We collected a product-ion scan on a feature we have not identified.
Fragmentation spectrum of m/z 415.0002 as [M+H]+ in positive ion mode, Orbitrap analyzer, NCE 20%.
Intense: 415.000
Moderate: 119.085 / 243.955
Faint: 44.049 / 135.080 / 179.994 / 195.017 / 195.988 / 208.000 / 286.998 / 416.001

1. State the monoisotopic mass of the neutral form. 413.9933
2. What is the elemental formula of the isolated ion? C16H16ClN2O3S3+
3. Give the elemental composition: C16H15ClN2O3S3
4. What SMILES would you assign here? O(CCNS(=O)(=O)c1ccc2nc(SC)sc2c1)c1ccc(Cl)cc1
